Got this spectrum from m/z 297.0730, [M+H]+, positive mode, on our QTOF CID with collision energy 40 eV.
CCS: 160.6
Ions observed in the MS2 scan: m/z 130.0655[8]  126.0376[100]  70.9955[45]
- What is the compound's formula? C13H16N2O2S2
- Report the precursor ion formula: C13H17N2O2S2+
- Key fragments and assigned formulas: 126.0376 C6H8NS+
- Groups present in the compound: sulfone; aniline nitrogen; benzene ring; thiazole
- Translate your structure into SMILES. CCc1nc(CNc2ccccc2S(C)(=O)=O)cs1
